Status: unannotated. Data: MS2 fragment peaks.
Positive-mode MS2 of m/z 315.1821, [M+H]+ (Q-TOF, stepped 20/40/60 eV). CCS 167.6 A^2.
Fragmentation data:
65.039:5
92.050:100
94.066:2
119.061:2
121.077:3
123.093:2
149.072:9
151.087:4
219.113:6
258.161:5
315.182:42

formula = C17H22N4O2
name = (2R,3R)-2-(1-ethyl-1H-pyrazol-5-yl)-N-methyl-N-[(pyridin-3-yl)methyl]oxolane-3-carboxamide
smiles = CCn1nccc1C1OCCC1C(=O)N(C)Cc1cccnc1
